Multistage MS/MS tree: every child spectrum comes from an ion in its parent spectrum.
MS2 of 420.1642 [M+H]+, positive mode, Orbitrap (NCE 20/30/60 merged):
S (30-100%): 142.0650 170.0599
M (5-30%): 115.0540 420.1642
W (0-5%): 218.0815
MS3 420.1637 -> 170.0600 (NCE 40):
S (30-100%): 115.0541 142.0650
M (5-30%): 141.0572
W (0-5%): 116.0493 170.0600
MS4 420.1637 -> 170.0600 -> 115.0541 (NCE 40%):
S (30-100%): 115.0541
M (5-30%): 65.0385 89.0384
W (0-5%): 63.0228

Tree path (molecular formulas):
C20H21F3N5O2+ -(C9H13F3N4O)-> C11H8NO+ -(C2HNO)-> C9H7+
Write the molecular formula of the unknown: C20H20F3N5O2. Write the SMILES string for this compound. Cn1c(C(F)(F)F)nn(C2CCN(C(=O)c3ccc(-n4cccc4)cc3)CC2)c1=O.
